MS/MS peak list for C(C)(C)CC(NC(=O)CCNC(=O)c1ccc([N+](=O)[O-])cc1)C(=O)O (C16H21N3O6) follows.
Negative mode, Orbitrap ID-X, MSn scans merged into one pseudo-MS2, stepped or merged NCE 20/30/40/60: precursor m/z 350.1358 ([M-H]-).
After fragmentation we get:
41.9982	100	CNO-
45.9931	23	NO2-
55.0186	8	C3H3O-
66.0346	4	C4H4N-
70.0295	6	C3H4NO-
81.0217	2	C4H3NO-
82.0295	3	C4H4NO-
82.0659	14	C5H8N-
84.0816	8	C5H10N-
122.0243	5	C6H4NO2-
130.0868	75	C6H12NO2-
138.0919	3	C8H12NO-
140.1076	78	C8H14NO-
165.0297	9	C7H5N2O3-
184.0971	22	C9H14NO3-
350.1334	5	C16H20N3O6-
